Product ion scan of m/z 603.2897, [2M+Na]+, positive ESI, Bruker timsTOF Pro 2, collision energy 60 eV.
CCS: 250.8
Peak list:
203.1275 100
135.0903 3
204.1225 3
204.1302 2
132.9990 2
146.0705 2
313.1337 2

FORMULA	C13H18N6O2
FRAGMENTS	135.0903 C6H12N2Na+
GROUPS	tertiary amine, urea, piperazine, imidazole
SMILES	CCN1CCN(C(=O)Nc2ccon2)CC1c1ncc[nH]1
